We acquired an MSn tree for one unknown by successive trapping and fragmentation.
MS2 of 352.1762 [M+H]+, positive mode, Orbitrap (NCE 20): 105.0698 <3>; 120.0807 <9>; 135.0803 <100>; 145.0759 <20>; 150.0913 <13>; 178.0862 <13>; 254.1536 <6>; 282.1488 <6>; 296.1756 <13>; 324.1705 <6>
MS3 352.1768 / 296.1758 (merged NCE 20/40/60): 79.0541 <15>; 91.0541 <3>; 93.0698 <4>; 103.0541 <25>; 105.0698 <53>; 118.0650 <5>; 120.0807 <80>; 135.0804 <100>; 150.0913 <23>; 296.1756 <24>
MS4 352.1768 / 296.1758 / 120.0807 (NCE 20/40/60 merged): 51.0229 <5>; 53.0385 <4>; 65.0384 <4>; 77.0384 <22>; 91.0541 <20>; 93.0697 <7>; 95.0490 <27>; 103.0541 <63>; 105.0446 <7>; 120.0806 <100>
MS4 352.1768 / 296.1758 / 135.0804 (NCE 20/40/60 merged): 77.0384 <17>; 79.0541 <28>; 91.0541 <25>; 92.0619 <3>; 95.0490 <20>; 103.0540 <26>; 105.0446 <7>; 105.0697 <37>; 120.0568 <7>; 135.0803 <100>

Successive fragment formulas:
C19H22N5O2+, minus CN2O gives C18H22N3O+, minus C10H12N2O gives C8H10N+
C19H22N5O2+, minus CN2O gives C18H22N3O+, minus C9H11N3 gives C9H11O+
FORMULA	C19H21N5O2
SMILES	COc1ccc(CCNC(=O)C(Cc2ccccc2)n2cnnn2)cc1
